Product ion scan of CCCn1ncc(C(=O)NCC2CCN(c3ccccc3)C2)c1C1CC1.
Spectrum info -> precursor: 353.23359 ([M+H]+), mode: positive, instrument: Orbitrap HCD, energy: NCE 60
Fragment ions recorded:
m/z: 80.04912 | I: 45 <C5H6N+> / m/z: 107.06005 | I: 100 <C6H7N2+> / m/z: 135.05504 | I: 16 <C7H7N2O+> / m/z: 149.10711 | I: 85 <C9H13N2+> / m/z: 177.10227 | I: 9 <C10H13N2O+>.
